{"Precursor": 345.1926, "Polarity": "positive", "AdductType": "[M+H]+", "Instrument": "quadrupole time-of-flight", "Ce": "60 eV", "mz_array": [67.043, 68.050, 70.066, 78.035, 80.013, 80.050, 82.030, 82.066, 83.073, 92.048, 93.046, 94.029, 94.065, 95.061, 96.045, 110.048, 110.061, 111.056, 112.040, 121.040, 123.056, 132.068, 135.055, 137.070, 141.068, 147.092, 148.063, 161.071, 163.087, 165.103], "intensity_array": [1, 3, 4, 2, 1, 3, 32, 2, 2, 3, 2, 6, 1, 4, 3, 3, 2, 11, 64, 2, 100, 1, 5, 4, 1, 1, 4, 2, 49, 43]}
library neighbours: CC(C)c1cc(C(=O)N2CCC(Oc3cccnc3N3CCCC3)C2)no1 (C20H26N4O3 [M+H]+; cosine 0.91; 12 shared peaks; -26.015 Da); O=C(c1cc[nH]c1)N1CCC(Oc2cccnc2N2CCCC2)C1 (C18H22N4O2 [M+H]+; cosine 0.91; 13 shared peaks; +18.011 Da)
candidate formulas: C18H24N4O3 (+1.4 ppm), C18H32O2S2 (+2.8 ppm), C10H29ClN8OS (-5.9 ppm), C11H29FN6OS2 (+7.2 ppm); 44 CHNOPSFCl formulas within 10 ppm
formula: C18H24N4O3
fragments: 163.087 C9H11N2O+; 123.056 C6H7N2O+; 112.040 C5H6NO2+
smiles: COc1cc(CN2CCC(Oc3cccnc3N3CCCC3)C2)on1
